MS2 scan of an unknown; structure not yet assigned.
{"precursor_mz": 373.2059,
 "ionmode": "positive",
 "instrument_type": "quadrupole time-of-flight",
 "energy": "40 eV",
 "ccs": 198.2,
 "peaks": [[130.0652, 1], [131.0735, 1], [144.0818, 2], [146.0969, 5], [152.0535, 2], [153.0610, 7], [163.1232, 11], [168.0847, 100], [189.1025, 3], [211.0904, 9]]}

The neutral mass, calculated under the [M+H]+ assumption, is 373.2059 - 1.0073 = 372.1986 Da.
Formula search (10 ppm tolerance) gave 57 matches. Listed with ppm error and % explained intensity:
C20H28N4OS +0.6 ppm, 100%
C12H24N10O4 +1.1 ppm, 100%
C17H29FN4O2S -2.4 ppm, 100%
C17H26F2N4O3 +3.6 ppm, 100%
C13H25FN10S +4.8 ppm, 100%
Tie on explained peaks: C20H28N4OS vs C12H24N10O4. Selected C20H28N4OS at +0.6 ppm, RDBE 9.
Fragment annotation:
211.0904 C10H15N2OS+, loss of C10H14N2
168.0847 C9H14NS+, loss of C11H15N3O
163.1232 C10H15N2+, loss of C10H14N2OS
153.0610 C8H11NS+, loss of C12H18N3O
146.0969 C10H12N+, loss of C10H17N3OS
Suggested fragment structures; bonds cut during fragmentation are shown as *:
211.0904 *C(=O)NC(C)c1nc(C(C)(C)C)cs1
168.0847 *C(C)c1nc(C(C)(C)C)cs1
163.1232 *N1CCC(c2ccncc2)CC1
146.0969 *CCC(CC*)c1ccncc1
Pretty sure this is C1CC(c2ccncc2)CCN1C(=O)NC(C)c1nc(C(C)(C)C)cs1 - formula checks out as C20H28N4OS.
